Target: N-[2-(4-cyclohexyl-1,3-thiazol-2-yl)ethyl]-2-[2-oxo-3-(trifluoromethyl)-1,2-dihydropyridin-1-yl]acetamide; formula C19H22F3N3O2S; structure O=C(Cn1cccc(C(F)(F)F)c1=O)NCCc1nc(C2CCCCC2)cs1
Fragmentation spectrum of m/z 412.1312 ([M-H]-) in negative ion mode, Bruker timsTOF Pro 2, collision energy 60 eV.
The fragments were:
+++ (>30%)	108.025,116.013 [C7H2NO-],136.019,156.026,162.017 [C6H3F3NO-]
++ (5-30%)	88.019 [C6H2N-],128.032 [C6H4F2N-],142.010,148.013,180.083
+ (<5%)	90.035 [C6H4N-],96.998,97.001,129.015,139.057,180.119
Ion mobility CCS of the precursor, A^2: 207.9
